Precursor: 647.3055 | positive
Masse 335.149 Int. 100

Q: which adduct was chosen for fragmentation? [2M+Na]+
Mass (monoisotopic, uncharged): 312.1586
Predicted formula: C17H20N4O2
Annotate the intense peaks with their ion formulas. 335.149 C17H20N4NaO2+
Instrument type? Bruker timsTOF Pro 2
Which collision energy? 20 eV
Collision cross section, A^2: 239.6
